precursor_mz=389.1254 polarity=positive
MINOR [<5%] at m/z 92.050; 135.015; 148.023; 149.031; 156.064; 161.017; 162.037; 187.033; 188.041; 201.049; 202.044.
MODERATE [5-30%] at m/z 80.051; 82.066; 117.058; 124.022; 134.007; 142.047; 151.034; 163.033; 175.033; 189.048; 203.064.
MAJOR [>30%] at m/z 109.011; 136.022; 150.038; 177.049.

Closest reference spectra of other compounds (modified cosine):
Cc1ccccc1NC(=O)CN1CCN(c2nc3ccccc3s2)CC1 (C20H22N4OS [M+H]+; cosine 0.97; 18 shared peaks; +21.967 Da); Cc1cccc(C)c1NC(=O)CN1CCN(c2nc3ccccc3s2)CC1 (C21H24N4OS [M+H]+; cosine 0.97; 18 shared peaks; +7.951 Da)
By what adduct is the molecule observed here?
[M+H]+
Which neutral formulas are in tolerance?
C19H18F2N4OS (+3.1 ppm), C13H26ClN2O7P (+3.9 ppm), C14H21FN6O2S2 (+7.7 ppm), C18H18ClFN6O (-8.6 ppm); 159 CHNOPSFCl formulas within 10 ppm
From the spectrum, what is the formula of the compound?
C19H18F2N4OS
Can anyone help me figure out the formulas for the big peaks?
189.048 C10H9N2S+; 163.033 C8H7N2S+; 82.066 C5H8N+
Which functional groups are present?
amide, tertiary amine, benzene ring, piperazine, thiazole, aryl fluoride
Elucidated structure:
O=C(CN1CCN(c2nc3ccccc3s2)CC1)Nc1cc(F)cc(F)c1
What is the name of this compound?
2-[4-(1,3-benzothiazol-2-yl)piperazin-1-yl]-N-(3,5-difluorophenyl)acetamide
Instrument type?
Bruker timsTOF Pro 2
Which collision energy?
60 eV
CCS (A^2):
194.6
